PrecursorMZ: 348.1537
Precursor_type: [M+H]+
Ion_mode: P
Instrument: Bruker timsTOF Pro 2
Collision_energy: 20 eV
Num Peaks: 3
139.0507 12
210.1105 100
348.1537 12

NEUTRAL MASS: 347.1457
CANDIDATE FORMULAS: C15H20F3N3O3 (+2.2 ppm), C13H25N5O2S2 (+4.2 ppm), C10H21ClF3N7O (+4.6 ppm); 62 CHNOPSFCl formulas within 10 ppm
FORMULA: C15H20F3N3O3
SMILES: CC(O)(CN1CCC(Oc2ccnc(C(N)=O)c2)CC1)C(F)(F)F
